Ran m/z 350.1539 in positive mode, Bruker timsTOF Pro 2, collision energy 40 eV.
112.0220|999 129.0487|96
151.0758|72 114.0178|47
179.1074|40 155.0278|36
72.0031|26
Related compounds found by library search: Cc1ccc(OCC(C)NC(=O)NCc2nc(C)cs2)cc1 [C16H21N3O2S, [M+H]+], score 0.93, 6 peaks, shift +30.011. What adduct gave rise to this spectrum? [M+H]+. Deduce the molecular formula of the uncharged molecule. C17H23N3O3S. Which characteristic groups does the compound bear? methoxy; urea; benzene ring; thiazole. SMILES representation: COc1ccc(CCCNC(=O)NCc2nc(C)cs2)cc1OC.
